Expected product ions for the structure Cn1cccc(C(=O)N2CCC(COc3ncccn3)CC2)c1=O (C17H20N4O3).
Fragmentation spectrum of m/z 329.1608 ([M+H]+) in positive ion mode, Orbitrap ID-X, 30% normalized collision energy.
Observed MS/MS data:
strong, above 30% of base peak: 154.0498,136.0393,233.1286
medium, 5-30%: 165.0659
weak, below 5%: 153.0658
